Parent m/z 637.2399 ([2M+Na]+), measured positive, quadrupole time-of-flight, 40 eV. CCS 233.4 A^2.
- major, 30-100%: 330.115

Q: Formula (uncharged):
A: C14H15F2N5O
